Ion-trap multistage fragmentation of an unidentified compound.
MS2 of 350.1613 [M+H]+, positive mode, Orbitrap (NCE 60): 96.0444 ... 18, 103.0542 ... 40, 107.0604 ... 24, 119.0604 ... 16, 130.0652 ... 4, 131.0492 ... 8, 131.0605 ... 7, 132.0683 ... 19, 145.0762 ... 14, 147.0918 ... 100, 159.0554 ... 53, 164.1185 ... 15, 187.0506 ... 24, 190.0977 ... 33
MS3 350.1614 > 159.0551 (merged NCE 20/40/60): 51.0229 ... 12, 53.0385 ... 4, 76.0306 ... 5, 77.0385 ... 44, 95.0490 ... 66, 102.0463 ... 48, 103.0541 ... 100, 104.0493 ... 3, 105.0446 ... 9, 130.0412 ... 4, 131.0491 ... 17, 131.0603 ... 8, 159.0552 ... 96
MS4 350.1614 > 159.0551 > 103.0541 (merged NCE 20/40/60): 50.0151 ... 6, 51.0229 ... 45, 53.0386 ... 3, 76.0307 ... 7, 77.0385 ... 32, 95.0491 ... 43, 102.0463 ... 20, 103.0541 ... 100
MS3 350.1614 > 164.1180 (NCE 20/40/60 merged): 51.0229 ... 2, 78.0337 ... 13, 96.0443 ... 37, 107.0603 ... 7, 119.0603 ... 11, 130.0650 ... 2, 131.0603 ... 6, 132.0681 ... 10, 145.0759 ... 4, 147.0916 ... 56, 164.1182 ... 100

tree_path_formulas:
C19H20N5O2+ -(C10H13N3O)-> C9H7N2O+ -(CN2O)-> C8H7+
C19H20N5O2+ -(C10H6N2O2)-> C9H14N3+
- What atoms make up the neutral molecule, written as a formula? C19H19N5O2
- Deduced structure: O=C(Cc1n[nH]c(=O)c2ccccc12)NC1CCN(c2ccccn2)C1
